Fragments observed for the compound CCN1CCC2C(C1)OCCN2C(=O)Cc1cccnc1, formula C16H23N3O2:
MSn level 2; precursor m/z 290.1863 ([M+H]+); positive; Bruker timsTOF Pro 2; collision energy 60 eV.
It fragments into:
m/z & Int. & Annotation \\
65.040 & 13 & C5H5+ \\
80.050 & 14 & C5H6N+ \\
82.066 & 17 & C5H8N+ \\
84.082 & 5 & C5H10N+ \\
92.050 & 100 & C6H6N+ \\
94.065 & 3 & C6H8N+ \\
98.060 & 3 & C5H8NO+ \\
98.097 & 14 & C6H12N+ \\
100.076 & 10 & C5H10NO+ \\
108.081 & 3 & C7H10N+ \\
110.097 & 17 & C7H12N+ \\
114.092 & 7 & C6H12NO+ \\
120.045 & 83 & C7H6NO+ \\
163.089 & 4 & C9H11N2O+ \\
CCS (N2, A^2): 169.3
